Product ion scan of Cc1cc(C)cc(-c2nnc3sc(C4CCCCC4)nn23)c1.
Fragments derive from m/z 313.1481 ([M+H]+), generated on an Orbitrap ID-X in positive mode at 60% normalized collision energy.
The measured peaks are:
strong (>30%): 55.0539 132.0804
medium (5-30%): 231.0701 93.0695 83.0851 131.0726
weak (<5%): 91.0538 313.1486 206.0744 130.0648 204.0591 146.0835 147.0912
